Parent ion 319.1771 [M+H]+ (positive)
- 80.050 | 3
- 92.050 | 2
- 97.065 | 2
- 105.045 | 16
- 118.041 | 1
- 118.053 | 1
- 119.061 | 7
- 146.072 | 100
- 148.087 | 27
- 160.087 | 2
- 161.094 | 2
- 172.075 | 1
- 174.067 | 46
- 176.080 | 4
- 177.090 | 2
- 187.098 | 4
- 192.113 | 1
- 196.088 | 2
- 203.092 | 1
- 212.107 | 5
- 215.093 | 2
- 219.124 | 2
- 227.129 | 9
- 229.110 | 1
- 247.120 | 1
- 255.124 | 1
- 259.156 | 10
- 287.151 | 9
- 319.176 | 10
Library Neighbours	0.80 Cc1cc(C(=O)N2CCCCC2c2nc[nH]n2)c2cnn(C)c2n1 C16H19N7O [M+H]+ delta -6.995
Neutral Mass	318.1692
Candidate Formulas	C9H22N10OS (-0.2 ppm), C16H22N4O3 (+2.0 ppm), C15H26O7 (+6.2 ppm); 23 CHNOPSFCl formulas within 10 ppm
Formula	C16H22N4O3
Fragments	259.156 C14H19N4O+; 227.129 C13H15N4+; 174.067 C9H8N3O+; 148.087 C8H10N3+; 146.072 C8H8N3+
Rdbe	8
Smiles	COCC1CC(OC)CN1C(=O)c1cc(C)nc2c1cnn2C
Name	(2S,4R)-1-{1,6-dimethyl-1H-pyrazolo[3,4-b]pyridine-4-carbonyl}-4-methoxy-2-(methoxymethyl)pyrrolidine
Instrument	Bruker timsTOF Pro 2
Collision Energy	40 eV
Ccs	175.8
